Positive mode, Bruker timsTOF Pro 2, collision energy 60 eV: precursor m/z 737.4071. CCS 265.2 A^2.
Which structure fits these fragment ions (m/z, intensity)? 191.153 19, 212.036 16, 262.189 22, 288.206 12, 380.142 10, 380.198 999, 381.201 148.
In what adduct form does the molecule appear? [2M+Na]+
Which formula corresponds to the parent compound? C17H31N3O3S
Which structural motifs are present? amide; sulfone; tertiary amine
Compound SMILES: CN(CC(=O)N1CCCN(CC2CCC2)CC1)C1CCS(=O)(=O)C1
